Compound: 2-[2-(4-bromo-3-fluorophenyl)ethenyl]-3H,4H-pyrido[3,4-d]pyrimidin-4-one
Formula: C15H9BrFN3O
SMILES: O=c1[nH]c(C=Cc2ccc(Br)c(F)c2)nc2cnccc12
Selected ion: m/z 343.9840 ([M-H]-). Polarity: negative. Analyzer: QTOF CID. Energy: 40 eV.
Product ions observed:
m/z = 343.983 78.918 244.051 265.067 201.047 264.057 295.984 221.052 200.039 245.059
abundance = 100 53 27 9 7 6 6 4 3 3
annotation = [C15H8BrFN3O-] [Br-] [C15H6N3O-] [C15H8FN3O-] - [C15H7FN3O-] - - - [C15H7N3O-]
